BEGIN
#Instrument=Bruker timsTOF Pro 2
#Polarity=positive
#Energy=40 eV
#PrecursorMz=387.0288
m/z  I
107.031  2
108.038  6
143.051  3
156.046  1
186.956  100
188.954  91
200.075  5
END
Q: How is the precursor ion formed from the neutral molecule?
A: [M+H]+
Q: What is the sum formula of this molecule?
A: C14H16BrFN4OS
Q: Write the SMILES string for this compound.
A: Cn1c(SCc2ccc(F)cc2Br)nnc1N1CCOCC1
Q: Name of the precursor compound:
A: 4-(5-{[(2-bromo-4-fluorophenyl)methyl]sulfanyl}-4-methyl-4H-1,2,4-triazol-3-yl)morpholine
